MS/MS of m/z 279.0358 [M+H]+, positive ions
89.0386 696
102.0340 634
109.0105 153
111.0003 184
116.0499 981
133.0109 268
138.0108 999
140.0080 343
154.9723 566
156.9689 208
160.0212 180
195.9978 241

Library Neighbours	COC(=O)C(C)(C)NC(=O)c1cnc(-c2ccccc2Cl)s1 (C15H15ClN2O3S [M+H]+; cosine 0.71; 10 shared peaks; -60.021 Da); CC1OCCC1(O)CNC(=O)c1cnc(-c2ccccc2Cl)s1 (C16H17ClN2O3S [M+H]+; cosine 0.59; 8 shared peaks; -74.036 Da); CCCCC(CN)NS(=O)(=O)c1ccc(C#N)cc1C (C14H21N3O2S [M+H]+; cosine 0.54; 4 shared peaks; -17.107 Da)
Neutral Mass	278.0281
Formula	C13H11ClN2OS
Fragments	195.9978 C9H7ClNS+; 160.0212 C9H6NS+; 111.0003 C6H4Cl+
Rdbe	9
Smiles	O=C(NC1CC1)c1cnc(-c2ccccc2Cl)s1
Instrument	Bruker timsTOF Pro 2
Collision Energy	60 eV
Ccs	161.2
